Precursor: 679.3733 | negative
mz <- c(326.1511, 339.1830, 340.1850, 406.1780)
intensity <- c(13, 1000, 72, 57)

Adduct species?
[2M-H]-
State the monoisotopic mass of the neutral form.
340.1899
From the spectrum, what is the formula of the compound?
C19H24N4O2
Looking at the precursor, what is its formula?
C38H47N8O4-
Which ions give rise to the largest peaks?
339.1830 C19H23N4O2-
Which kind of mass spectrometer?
Bruker timsTOF Pro 2
CE:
20 eV
Collision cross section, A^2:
274.5
